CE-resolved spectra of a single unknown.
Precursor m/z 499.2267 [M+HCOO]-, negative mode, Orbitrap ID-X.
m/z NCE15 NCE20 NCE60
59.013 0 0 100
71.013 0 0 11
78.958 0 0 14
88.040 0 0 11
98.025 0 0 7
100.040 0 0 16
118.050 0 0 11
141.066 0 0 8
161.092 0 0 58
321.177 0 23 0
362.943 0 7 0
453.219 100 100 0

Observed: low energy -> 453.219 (C17H33N4O10-) base peak; high energy -> 59.013 (C2H3O2-) base peak.
FRAGMENTS	453.219 C17H33N4O10-; 321.177 C12H25N4O6-; 118.050 C4H8NO3-; 100.040 C4H6NO2-; 88.040 C3H6NO2-; 71.013 C3H3O2-; 59.013 C2H3O2-
FORMULA	C17H34N4O10
CLASS	Carbohydrates and carbohydrate conjugates
NP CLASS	Carbohydrates > Polyols
SMILES	NCC1OC(OC2C(N)CC(N)C(O)C2OC2OC(CO)C(O)C2O)C(N)C(O)C1O
NAME	ribostamycin
